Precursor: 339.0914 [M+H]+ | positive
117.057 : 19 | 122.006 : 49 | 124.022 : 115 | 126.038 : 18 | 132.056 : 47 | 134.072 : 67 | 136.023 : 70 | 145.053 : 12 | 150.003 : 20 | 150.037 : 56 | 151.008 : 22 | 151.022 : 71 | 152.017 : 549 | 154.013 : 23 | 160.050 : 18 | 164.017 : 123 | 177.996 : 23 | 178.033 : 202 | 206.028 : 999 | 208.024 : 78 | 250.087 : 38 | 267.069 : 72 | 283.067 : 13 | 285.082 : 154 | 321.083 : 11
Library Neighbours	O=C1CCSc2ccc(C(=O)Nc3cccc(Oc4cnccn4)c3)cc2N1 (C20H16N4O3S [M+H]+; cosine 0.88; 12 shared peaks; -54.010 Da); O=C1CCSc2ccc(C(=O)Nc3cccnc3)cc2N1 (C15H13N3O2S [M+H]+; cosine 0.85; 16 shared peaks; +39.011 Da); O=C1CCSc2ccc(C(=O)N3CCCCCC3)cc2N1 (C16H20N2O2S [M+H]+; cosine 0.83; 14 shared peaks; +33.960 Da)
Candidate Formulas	C17H14N4O2S (+1.1 ppm), C13H19FO7S (+1.7 ppm), C19H15ClN2O2 (+5.7 ppm), C19H12F2N2O2 (-7.6 ppm), C17H11FN4O3 (+7.7 ppm); 103 CHNOPSFCl formulas within 10 ppm
Formula	C17H14N4O2S
Fragments	285.082 C14H13N4OS+, 206.028 C10H8NO2S+, 178.033 C9H8NOS+, 164.017 C8H6NOS+, 152.017 C7H6NOS+, 151.022 C8H7OS+, 136.023 C7H6NS+, 124.022 C6H6NS+
Smiles	O=C1CCSc2ccc(C(=O)Nc3ccc4[nH]ncc4c3)cc2N1
Instrument	Bruker timsTOF Pro 2
Collision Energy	40 eV
Ccs	196.8
